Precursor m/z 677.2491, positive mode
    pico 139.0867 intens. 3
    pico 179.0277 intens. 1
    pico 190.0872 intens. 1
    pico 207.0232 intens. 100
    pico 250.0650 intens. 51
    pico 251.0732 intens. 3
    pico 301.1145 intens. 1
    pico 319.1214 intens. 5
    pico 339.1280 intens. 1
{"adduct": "[2M+H]+", "neutral_mass": "338.1213", "formula": "C15H19FN4O2S", "precursor_ion": "C30H39F2N8O4S2+", "rdbe": "8", "smiles": "Cc1c(C(=O)N2CCNCC(C)(F)C2)sc2ncn(C)c(=O)c12", "instrument": "Bruker timsTOF Pro 2", "collision_energy": "60 eV", "ccs": "252.4"}
